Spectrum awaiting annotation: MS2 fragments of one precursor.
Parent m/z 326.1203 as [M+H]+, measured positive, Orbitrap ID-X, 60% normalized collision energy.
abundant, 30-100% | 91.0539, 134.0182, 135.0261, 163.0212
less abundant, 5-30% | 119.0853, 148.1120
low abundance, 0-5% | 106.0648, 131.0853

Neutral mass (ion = [M+H]+): 326.1203 - 1.0073 = 325.1130 Da.
Formula: C19H19NO2S, -1.9 ppm, RDBE 11 (one of 25 candidates at 5 ppm).
Proposed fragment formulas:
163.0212 C9H7OS+, loss of C10H13NO
135.0261 C8H7S+, loss of C11H13NO2
134.0182 C8H6S+, loss of C11H14NO2
119.0853 C9H11+, loss of C10H9NO2S
91.0539 C7H7+, loss of C12H13NO2S; benzyl/tropylium
Substructures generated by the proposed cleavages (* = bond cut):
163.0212 *Cc1cc(-c2ccoc2)cs1
119.0853 *C(CC)c1ccccc1
91.0539 *C(*)c1ccccc1
Formula C19H19NO2S - structure CCC(C(=O)NCc1cc(-c2ccoc2)cs1)c1ccccc1.
